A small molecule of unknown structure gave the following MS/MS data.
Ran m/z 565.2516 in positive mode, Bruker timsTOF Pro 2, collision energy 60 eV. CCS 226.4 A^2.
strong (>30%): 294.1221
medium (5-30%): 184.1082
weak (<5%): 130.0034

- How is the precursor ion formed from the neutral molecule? [2M+Na]+
- Which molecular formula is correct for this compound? C15H17N3O2
- Structure, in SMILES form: O=C(NCC1CCOC1c1ccccc1)c1cc[nH]n1
- Name: N-{[(2R,3S)-2-phenyloxolan-3-yl]methyl}-1H-pyrazole-3-carboxamide
